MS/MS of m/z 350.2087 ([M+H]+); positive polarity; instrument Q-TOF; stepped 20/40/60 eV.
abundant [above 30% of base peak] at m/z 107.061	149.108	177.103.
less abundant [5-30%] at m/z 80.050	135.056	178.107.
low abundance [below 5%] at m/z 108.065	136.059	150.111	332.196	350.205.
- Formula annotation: C18H27N3O4
- Putative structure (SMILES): CCCn1ncc(C(=O)NCC(C(=O)O)C2CCOCC2)c1C1CC1
